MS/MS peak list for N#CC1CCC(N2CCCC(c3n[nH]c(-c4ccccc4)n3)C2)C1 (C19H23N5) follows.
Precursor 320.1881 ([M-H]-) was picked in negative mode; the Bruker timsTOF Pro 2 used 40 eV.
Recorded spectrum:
tall: 227.1307,320.1890. medium: 158.0725,170.0727,225.1147,253.1467. short: 157.0651,183.0799,198.1045,291.1625,293.1778.
